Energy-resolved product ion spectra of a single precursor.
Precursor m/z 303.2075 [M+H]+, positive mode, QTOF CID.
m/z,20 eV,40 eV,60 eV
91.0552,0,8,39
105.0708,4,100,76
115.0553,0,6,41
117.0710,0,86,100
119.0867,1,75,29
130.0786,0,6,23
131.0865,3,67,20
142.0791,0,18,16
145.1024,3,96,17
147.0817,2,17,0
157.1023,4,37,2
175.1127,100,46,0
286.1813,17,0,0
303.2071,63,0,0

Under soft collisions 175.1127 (C12H15O+) leads; under hard collisions 117.0710 (C9H9+) leads.
FORMULA: C18H26N2O2
SMILES: C1CCN(C(=O)C2(c3ccc(C)cc3)CCOCC2)CC1N
